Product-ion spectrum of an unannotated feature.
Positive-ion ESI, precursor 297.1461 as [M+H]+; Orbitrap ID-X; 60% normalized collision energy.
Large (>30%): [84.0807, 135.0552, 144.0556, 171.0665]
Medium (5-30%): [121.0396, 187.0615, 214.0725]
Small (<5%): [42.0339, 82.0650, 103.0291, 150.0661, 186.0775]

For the [M+H]+ case the neutral comes to 297.1461 - 1.0073 = 296.1388 Da.
Within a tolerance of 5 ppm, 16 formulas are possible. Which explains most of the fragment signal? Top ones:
C15H16N6O +0.9 ppm, 100%
C11H21FN2O6 +1.5 ppm, 70%
C12H17FN6O2 -3.0 ppm, 64%
m/z 144.0556 cannot arise from C11H21FN2O6, but from C15H16N6O it is readily C8H6N3+.
Best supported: C15H16N6O, mass error +0.9 ppm, RDBE 11.
Breaking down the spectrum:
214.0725 C10H8N5O+, loss of C5H9N
187.0615 C9H7N4O+, loss of C6H10N2
186.0775 C9H8N5+, loss of C6H9NO
171.0665 C9H7N4+, loss of C6H10N2O
144.0556 C8H6N3+, loss of C7H11N3O
135.0552 C7H7N2O+, loss of C8H10N4
121.0396 C6H5N2O+, loss of C9H12N4
84.0807 C5H10N+, loss of C10H7N5O
82.0650 C5H8N+, loss of C10H9N5O
Pieces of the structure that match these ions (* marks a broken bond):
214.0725 *c1nc(-c2ccnc(-n3ccnc3)c2)no1
144.0556 *c1ccnc(-n2ccnc2)c1
84.0807 *C1CCCN1C
82.0650 *C1CCCN1C
The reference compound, c1cncn1-c1cc(-c2noc(C3CCCN3C)n2)ccn1, has the formula C15H16N6O.
